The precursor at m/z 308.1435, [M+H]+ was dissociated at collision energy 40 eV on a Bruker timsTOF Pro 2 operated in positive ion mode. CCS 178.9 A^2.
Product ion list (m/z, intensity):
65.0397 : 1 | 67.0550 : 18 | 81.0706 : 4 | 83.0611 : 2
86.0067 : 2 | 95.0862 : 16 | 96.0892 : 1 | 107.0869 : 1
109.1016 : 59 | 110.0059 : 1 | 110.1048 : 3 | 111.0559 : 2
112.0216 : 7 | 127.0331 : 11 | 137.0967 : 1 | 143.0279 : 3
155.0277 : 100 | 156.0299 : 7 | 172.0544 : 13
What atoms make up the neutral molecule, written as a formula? C15H21N3O2S
Can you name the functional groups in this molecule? amide; thiazole
Suggested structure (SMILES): Cc1nc(CNC(=O)CC2CC3CCC2C3)sc1C(N)=O
